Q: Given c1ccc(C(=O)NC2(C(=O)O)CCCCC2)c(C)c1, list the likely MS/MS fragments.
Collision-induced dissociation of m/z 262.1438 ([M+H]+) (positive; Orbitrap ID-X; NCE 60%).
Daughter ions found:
{"mz": [65.0383, 91.0539, 98.0961, 107.0488, 109.0645, 119.0488],
 "intensity": [4, 100, 4, 4, 19, 49],
 "label": ["C5H5+", "C7H7+", "C6H12N+", "C7H7O+", "C7H9O+", "C8H7O+"]}
